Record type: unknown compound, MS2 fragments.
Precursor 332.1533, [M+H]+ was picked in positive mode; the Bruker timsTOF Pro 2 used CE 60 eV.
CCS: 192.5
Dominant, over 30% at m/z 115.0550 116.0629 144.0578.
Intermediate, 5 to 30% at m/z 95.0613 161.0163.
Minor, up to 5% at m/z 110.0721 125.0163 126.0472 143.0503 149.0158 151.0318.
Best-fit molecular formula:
C18H22ClN3O
Translate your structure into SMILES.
Cc1nn(C(C)C)c(C)c1NC(=O)C1CC1c1cccc(Cl)c1
